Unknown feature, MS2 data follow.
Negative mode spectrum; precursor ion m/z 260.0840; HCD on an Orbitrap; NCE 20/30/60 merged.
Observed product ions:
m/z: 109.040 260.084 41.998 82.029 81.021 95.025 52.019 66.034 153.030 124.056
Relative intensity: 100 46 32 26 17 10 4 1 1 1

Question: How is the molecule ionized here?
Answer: [M-H]-
Question: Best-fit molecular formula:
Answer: C13H12FN3O2
Question: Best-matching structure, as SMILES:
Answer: Cc1cc(NC(=O)Cn2cccnc2=O)ccc1F
